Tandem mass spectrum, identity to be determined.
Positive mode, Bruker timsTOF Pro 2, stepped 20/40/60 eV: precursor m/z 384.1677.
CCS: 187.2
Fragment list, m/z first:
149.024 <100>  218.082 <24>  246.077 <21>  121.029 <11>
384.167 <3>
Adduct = [M+H]+
Neutral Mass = 383.1594
Precursor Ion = C19H22N5O4+
Fragments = 246.077 C14H8N5+, 218.082 C12H12NO3+, 149.024 C8H5O3+, 121.029 C7H5O2+
Formula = C19H21N5O4
Rdbe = 12
Groups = amide, benzene ring, pyrrolidine
Name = 1-(1,3-dioxaindane-5-carbonyl)-2-{2-methyl-5H,6H,7H,8H-[1,2,4]triazolo[1,5-a]pyrazine-7-carbonyl}pyrrolidine
Smiles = Cc1nc2n(n1)CCN(C(=O)C1CCCN1C(=O)c1ccc3c(c1)OCO3)C2
